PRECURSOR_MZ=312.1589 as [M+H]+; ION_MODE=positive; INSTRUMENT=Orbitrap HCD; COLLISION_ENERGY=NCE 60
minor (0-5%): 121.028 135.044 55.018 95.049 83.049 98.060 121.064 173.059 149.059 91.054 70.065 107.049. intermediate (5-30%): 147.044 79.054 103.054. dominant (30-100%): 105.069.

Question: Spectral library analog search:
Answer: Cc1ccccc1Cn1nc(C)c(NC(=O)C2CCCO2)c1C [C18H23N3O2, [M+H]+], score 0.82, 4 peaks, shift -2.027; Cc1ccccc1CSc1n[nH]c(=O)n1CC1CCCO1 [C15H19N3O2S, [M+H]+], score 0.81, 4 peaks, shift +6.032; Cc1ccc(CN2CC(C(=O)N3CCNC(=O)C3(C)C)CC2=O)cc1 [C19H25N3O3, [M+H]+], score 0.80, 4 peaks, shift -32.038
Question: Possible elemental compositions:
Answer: C19H21NO3 (-1.7 ppm), C14H30ClNS2 (+2.6 ppm), C12H27ClN3O2P (-4.2 ppm), C12H26FN3OS2 (+4.8 ppm); 16 CHNOPSFCl formulas within 5 ppm
Question: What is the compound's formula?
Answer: C19H21NO3
Question: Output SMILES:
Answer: CC(NC(=O)CCC1COc2ccccc2O1)c1ccccc1
Question: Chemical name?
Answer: 3-(2,3-dihydro-1,4-benzodioxin-2-yl)-N-(1-phenylethyl)propanamide
